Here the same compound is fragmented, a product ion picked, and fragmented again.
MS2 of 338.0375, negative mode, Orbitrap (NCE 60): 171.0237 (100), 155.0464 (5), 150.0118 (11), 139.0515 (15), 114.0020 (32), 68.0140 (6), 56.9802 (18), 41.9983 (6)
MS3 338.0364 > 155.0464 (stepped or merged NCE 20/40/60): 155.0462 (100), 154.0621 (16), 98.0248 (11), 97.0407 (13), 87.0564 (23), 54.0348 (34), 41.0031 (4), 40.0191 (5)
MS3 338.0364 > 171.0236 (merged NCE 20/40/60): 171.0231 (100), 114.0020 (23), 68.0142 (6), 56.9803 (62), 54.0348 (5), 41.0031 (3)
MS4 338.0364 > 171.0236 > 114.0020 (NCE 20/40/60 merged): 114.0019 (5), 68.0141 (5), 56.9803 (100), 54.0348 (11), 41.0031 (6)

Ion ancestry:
C14H13ClN3O3S- -(C8H6ClNO)-> C6H7N2O2S- -(C2H3NO)-> C4H4NOS-
Adduct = [M-H]-
Formula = C14H14ClN3O3S
Smiles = S(CC(=O)Nc1ccc(Cl)cc1)c1cc(=O)n(C)c(=O)n1C
